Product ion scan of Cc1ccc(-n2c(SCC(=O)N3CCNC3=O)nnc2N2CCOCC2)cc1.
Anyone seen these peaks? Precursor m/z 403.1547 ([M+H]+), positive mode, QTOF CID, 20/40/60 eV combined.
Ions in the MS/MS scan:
strong (>30%): 403.155 [C18H23N6O3S+] 317.108 [C15H17N4O2S+] 168.077
medium (5-30%): 277.112 [C13H17N4OS+] 214.111 127.051 [C5H7N2O2+] 114.055 [C5H8NO2+]
weak (<5%): 275.097 [C13H15N4OS+] 203.118 131.074
